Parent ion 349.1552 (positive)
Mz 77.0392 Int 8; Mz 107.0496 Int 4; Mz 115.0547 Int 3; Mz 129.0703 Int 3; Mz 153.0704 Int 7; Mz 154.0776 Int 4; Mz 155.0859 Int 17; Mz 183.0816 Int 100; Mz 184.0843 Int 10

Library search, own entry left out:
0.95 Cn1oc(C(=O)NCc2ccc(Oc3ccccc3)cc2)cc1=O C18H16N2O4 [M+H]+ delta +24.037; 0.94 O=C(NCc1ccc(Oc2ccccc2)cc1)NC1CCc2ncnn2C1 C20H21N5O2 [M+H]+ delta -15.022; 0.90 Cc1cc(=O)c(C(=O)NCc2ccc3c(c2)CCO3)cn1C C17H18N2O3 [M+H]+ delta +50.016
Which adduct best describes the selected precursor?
[M+H]+
Which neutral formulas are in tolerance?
C21H20N2O3 (+1.5 ppm), C9H26FN6O3PS (-8.5 ppm), C12H27F2N2O3PS (+9.0 ppm), C17H16N8O (+9.2 ppm); 69 CHNOPSFCl formulas within 10 ppm
What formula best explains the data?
C21H20N2O3
Deduced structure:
Cc1cc(=O)c(C(=O)NCc2ccc(Oc3ccccc3)cc2)cn1C
Instrument:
Bruker timsTOF Pro 2
Collision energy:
stepped 20/40/60 eV
Collision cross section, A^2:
196.2
